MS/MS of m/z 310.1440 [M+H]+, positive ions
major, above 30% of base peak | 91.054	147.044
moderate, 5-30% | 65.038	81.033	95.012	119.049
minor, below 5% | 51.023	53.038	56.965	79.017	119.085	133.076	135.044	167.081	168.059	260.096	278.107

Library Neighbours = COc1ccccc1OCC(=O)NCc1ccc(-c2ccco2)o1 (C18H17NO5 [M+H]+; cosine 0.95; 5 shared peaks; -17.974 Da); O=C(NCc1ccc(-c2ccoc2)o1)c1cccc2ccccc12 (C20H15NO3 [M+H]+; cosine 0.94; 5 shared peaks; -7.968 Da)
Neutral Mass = 309.1365
Candidate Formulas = C19H19NO3 (+0.7 ppm), C11H20F5NO3 (+1.3 ppm), C12H19N7OS (-1.5 ppm), C9H17F2N7O3 (+2.0 ppm), C13H25Cl2N3O (-2.4 ppm); 16 CHNOPSFCl formulas within 5 ppm
Formula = C19H19NO3
Precursor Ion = C19H20NO3+
Fragments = 147.044 C9H7O2+, 119.049 C8H7O+, 91.054 C7H7+, 81.033 C5H5O+, 65.038 C5H5+
Diagnostic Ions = 91.054 = benzyl/tropylium
Smiles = N(Cc1ccc(-c2ccoc2)o1)C(=O)C(CC)c1ccccc1
Instrument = Orbitrap ID-X
Collision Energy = NCE 60
